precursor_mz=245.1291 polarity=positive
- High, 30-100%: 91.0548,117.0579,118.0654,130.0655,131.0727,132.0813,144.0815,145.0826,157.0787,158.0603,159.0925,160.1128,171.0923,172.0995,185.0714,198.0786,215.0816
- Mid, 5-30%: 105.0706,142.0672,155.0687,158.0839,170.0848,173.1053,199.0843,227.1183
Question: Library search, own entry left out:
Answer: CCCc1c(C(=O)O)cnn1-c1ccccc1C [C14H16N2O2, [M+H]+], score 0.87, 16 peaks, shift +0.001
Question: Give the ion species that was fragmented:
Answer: [M+H]+
Question: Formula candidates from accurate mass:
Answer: C7H16N8S (-0.2 ppm), C11H17FN2O3 (-2.0 ppm), C14H16N2O2 (+2.6 ppm), C13H21ClO2 (-4.9 ppm), C8H18F2N2O4 (-6.7 ppm); 12 CHNOPSFCl formulas within 10 ppm
Question: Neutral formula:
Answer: C14H16N2O2
Question: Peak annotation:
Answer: 215.0816 C12H11N2O2+; 198.0786 C12H10N2O+; 185.0714 C11H9N2O+; 172.0995 C11H12N2+; 171.0923 C11H11N2+; 170.0848 C11H10N2+; 159.0925 C10H11N2+; 91.0548 C7H7+
Question: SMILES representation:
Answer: CCCc1c(C(=O)O)cnn1-c1ccc(C)cc1
Question: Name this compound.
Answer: 1-(4-methylphenyl)-5-propyl-1H-pyrazole-4-carboxylic acid
Question: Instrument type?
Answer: Bruker timsTOF Pro 2
Question: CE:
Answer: 40 eV
Question: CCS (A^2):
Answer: 155.8
